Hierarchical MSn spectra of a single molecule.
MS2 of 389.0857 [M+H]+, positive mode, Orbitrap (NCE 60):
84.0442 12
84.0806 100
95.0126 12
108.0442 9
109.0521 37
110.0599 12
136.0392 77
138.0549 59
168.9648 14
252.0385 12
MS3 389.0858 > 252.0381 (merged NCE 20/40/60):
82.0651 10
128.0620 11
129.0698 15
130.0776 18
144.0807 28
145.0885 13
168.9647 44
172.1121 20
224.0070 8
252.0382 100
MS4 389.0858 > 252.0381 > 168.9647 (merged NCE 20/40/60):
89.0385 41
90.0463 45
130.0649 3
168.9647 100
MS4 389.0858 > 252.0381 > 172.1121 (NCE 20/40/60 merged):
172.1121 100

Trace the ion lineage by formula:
C19H22BrN2O2+ -(C7H7NO2)-> C12H15BrN+ -(C5H9N)-> C7H6Br+
C19H22BrN2O2+ -(C7H7NO2)-> C12H15BrN+ -(BrH)-> C12H14N+
FORMULA	C19H21BrN2O2
SMILES	Cn1cc(C(=O)N2CCCCC2Cc2ccccc2Br)ccc1=O
